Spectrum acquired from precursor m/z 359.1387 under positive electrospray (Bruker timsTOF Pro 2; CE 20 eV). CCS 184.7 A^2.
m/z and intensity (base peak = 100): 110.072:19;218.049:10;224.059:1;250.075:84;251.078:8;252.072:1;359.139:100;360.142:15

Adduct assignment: [M+H]+. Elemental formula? C17H19ClN6O. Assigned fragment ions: 250.075 C12H13ClN3O+; 218.049 C11H9ClN3+; 110.072 C5H8N3+. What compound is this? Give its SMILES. COC1CC(c2nnc3n2CCC3)N(c2ncc(Cl)c(C)c2C#N)C1.
